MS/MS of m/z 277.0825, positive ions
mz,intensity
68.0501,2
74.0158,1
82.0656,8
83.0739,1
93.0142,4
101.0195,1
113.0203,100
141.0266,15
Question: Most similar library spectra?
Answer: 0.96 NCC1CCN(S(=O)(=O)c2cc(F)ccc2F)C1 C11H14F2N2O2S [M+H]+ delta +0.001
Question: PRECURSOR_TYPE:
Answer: [M+H]+
Question: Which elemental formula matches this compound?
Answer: C11H14F2N2O2S
Question: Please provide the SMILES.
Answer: NCC1CCN(S(=O)(=O)c2ccc(F)c(F)c2)C1
Question: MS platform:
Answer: Bruker timsTOF Pro 2
Question: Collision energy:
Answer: 60 eV
